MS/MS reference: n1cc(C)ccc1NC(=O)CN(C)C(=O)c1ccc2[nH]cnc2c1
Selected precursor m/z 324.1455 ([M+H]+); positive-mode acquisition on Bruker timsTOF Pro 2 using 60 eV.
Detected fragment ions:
strong (>30%): 117.0451 [C7H5N2+] 145.0402 [C8H5N2O+]
medium (5-30%): 90.0340 [C6H4N+]
weak (<5%): 92.0495 [C6H6N+] 109.0761 [C6H9N2+] 170.0709 [C10H8N3+]
Ion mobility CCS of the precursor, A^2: 181.3
